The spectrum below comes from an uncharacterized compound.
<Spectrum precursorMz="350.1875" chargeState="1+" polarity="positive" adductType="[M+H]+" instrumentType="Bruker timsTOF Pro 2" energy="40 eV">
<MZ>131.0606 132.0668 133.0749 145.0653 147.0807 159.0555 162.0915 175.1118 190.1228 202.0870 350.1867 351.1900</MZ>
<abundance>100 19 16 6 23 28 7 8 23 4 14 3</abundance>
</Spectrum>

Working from [M+H]+: M = 350.1875 - 1.0073 = 349.1802 Da.
At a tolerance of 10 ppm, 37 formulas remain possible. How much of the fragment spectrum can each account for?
C18H24FN3O3 +0.2 ppm, 84%
C21H23N3O2 +3.4 ppm, 84%
C18H27N3O2S -6.2 ppm, 84%
C14H20FN9O +7.8 ppm, 82%
Coverage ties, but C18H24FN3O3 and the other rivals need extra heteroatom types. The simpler C21H23N3O2 is right (+3.4 ppm; RDBE 12).
The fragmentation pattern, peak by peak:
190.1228 C12H16NO+, loss of C9H8N2O
175.1118 C12H15O+, loss of C9H9N3O
162.0915 C10H12NO+, loss of C11H12N2O
159.0555 C9H7N2O+, loss of C12H17NO
147.0807 C10H11O+, loss of C11H13N3O
133.0749 C8H9N2+, loss of C13H15NO2
131.0606 C8H7N2+, loss of C13H17NO2
Substructure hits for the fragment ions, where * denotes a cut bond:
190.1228 *N1CCCC1c1ccc(OCC)cc1
175.1118 *CCCC(*)c1ccc(OCC)cc1
162.0915 *Oc1ccc(C2CCCN2*)cc1
159.0555 *C(=O)Cc1c[nH]c2ncccc12
Hence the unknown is CCOc1ccc(C2CCCN2C(=O)Cc2c[nH]c3ncccc23)cc1, corresponding to C21H23N3O2.
